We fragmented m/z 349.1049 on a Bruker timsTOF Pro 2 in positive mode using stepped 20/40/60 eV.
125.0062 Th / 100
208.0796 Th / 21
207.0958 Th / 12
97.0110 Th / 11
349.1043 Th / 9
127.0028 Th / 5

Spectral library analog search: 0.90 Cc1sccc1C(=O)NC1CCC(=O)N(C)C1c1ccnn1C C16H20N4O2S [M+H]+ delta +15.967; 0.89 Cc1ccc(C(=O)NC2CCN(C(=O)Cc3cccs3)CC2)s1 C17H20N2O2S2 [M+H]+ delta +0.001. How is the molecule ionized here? [M+H]+. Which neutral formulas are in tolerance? C9H13F5N6O3 (+2.0 ppm), C17H20N2O2S2 (+2.9 ppm), C7H13ClF4N10 (+7.7 ppm), C12H25ClO7S (-9.6 ppm); 108 CHNOPSFCl formulas within 10 ppm. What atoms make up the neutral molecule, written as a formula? C17H20N2O2S2. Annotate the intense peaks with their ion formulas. 208.0796 C11H14NOS+; 207.0958 C11H15N2S+; 125.0062 C6H5OS+. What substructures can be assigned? amide; thiophene. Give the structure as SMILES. Cc1cscc1C(=O)NCC(NC(=O)c1cscc1C)C1CC1.
